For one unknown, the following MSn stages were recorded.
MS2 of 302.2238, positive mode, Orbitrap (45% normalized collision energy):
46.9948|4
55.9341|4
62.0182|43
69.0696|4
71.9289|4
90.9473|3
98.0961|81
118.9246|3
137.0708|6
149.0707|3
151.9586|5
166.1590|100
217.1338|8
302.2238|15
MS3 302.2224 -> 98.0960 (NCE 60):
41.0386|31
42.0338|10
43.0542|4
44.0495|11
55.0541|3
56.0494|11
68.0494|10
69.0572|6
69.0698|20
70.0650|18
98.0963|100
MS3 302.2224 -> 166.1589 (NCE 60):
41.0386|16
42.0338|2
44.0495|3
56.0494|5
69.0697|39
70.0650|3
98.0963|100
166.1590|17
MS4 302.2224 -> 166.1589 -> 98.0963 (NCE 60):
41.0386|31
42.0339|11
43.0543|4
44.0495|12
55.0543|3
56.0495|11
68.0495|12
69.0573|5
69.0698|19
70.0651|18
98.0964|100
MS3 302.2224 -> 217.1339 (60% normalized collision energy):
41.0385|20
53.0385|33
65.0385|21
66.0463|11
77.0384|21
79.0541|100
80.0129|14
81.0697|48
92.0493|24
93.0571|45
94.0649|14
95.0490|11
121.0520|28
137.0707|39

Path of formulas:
C18H28N3O+ -(C12H16N2O)-> C6H12N+
C18H28N3O+ -(C7H8N2O)-> C11H20N+ -(C5H8)-> C6H12N+
C18H28N3O+ -(C5H11N)-> C13H17N2O+
Adduct	[M+H]+
Formula	C18H27N3O
Smiles	O=c1ccc(C2CC2)nn1CC1CCN(C2CCCC2)CC1
